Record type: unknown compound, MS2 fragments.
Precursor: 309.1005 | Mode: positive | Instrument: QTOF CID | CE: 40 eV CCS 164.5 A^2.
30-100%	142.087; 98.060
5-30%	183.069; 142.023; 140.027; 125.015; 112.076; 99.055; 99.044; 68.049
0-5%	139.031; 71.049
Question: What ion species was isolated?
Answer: [M+H]+
Question: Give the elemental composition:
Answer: C15H17ClN2O3
Question: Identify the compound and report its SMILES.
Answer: Clc1ccccc1C1C(=O)NCCN1C(=O)C1CCOC1
Question: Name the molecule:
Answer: 3-(2-chlorophenyl)-4-(oxolane-3-carbonyl)piperazin-2-one
